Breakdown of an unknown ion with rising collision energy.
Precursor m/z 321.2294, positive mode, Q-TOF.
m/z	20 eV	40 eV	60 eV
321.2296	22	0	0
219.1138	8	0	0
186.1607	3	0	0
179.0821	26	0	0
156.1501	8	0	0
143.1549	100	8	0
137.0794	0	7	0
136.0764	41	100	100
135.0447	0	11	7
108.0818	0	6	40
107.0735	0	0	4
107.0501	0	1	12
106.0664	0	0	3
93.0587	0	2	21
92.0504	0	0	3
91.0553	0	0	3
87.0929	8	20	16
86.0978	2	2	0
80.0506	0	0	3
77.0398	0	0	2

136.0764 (C8H10NO+) becomes the base peak at high energy, while 143.1549 (C8H19N2+) holds that role at low energy.
- Which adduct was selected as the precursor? [M+H]+
- Peak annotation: 179.0821 C9H11N2O2+, 143.1549 C8H19N2+, 136.0764 C8H10NO+, 108.0818 C7H10N+, 107.0501 C7H7O+, 93.0587 C6H7N+, 87.0929 C4H11N2+
- Best-fit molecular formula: C17H28N4O2
- Inferred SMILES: Cc1cc(C)c(CNC(=O)N2CCN(C(C)(C)C)CC2)c(=O)[nH]1
- Name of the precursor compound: 4-tert-butyl-N-[(4,6-dimethyl-2-oxo-1,2-dihydropyridin-3-yl)methyl]piperazine-1-carboxamide
